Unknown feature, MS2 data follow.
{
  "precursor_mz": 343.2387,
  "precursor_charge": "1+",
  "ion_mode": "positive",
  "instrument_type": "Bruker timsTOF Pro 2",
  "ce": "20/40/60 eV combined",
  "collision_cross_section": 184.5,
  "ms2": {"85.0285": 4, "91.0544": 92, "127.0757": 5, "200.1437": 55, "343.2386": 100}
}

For [M+H]+ the neutral molecule weighs 343.2387 - 1.0073 = 342.2314.
Filtering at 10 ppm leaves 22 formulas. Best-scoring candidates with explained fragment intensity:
C21H30N2O2 +2.0 ppm, 100%
C19H35O3P -2.8 ppm, 65%
C17H26N8 +9.9 ppm, 95%
No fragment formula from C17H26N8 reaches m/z 127.0757, yet C21H30N2O2 explains it as C7H11O2+.
best_formula=C21H30N2O2 ppm_error=+2.0 rdbe=8
Identify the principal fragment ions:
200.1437 C14H18N+, loss of C7H13NO2
127.0757 C7H11O2+, loss of C14H20N2
91.0544 C7H7+, loss of C14H24N2O2; benzyl/tropylium
85.0285 C4H5O2+, loss of C17H26N2
Bond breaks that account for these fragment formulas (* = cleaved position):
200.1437 *C1CC2CCC(C1)N2Cc1ccccc1
127.0757 *C(=O)CCC1CCCO1
91.0544 *Cc1ccccc1
Confirmed: O=C(CCC1CCCO1)NC1CC2CCC(C1)N2Cc1ccccc1 (C21H30N2O2).
